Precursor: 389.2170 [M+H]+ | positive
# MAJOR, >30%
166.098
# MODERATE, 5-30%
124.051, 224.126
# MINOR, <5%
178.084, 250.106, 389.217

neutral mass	388.2086
candidate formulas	C20H31ClF2N2O (+1.1 ppm), C13H33N4O7P (+2.7 ppm), C18H27F3N4O2 (+2.9 ppm); 71 CHNOPSFCl formulas within 10 ppm
formula	C18H27F3N4O2
fragments	224.126 C10H17F3NO+
smiles	CC(C)c1nn(C)cc1NC(=O)N1CCC(C(F)(F)F)C2(CCOCC2)C1
instrument	Bruker timsTOF Pro 2
collision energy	40 eV
ccs	191.3
